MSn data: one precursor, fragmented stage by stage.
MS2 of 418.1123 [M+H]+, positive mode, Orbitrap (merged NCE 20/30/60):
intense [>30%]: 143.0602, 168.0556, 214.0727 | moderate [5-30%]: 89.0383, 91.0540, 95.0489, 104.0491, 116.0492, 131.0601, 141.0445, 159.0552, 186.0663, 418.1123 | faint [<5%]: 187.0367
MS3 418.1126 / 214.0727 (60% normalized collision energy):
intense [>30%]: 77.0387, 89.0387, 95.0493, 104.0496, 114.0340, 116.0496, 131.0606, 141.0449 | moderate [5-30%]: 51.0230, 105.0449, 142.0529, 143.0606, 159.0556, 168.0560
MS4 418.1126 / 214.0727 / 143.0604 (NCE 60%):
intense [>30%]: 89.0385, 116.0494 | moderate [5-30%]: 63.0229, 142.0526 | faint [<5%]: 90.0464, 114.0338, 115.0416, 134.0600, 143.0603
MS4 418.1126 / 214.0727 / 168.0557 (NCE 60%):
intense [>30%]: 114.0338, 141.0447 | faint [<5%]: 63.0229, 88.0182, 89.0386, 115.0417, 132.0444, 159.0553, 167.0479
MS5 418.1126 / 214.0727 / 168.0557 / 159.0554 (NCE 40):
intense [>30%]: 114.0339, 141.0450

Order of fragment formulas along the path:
C19H15F3N5O3+, minus C9H7F3O2 gives C10H8N5O+, minus H2N2O gives C10H6N3+
{"formula": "C19H14F3N5O3", "smiles": "O=c1c2nnn(-c3ccccc3)c2ncn1CC(O)c1ccc(OC(F)(F)F)cc1"}
